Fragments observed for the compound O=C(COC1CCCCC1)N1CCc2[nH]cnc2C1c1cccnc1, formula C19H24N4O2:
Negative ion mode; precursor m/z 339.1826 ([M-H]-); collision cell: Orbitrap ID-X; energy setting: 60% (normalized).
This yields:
199.0996:4 172.0886:4 170.0728:34 168.0571:100 156.1034:9 155.0493:3 143.0617:30 142.0877:2 141.0462:6 116.0508:5 107.0490:12 93.0459:4 74.0247:80 41.9983:12
